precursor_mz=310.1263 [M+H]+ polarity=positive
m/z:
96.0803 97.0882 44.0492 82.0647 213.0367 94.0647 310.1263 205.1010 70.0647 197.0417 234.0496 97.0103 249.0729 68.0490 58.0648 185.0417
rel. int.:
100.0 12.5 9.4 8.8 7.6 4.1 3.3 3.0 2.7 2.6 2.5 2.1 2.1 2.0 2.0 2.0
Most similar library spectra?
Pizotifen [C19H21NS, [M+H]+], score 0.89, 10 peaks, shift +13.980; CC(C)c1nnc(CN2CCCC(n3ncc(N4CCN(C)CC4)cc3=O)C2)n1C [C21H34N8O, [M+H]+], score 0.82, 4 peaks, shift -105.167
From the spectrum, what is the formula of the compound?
C19H19NOS
What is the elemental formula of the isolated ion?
C19H20NOS+
Q: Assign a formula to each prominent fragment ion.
213.0367 C13H9OS+, 97.0882 C6H11N+, 96.0803 C6H10N+, 82.0647 C5H8N+, 44.0492 C2H6N+
Compound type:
Organoheterocyclic compounds / Cycloheptathiophenes
Groups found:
ketone; tertiary amine; benzene ring; thiophene
Inferred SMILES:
CN1CCC(=C2c3ccccc3CC(=O)c3sccc32)CC1
Annotated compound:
ketotifen
MS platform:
Orbitrap ID-X
CE:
NCE 45
